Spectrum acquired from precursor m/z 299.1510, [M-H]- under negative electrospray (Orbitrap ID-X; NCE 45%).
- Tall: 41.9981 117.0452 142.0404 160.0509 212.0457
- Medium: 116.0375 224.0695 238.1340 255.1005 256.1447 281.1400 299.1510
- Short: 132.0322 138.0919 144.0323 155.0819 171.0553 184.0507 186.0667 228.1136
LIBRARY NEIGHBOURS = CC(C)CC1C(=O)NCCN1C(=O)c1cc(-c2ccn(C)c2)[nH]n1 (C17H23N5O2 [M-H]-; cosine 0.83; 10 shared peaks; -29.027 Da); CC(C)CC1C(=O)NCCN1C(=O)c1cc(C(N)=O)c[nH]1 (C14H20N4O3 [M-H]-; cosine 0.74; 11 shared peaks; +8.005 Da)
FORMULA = C16H20N4O2
FRAGMENTS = 212.0457 C11H6N3O2-, 160.0509 C8H6N3O-, 142.0404 C8H4N3-, 117.0452 C7H5N2-, 41.9981 CNO-
DIAGNOSTIC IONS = 41.9981 = cyanate
GROUPS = amide, lactam, pyridine, piperazine
SMILES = CC(C)CC1C(=O)NCCN1C(=O)c1cc2cnccc2[nH]1
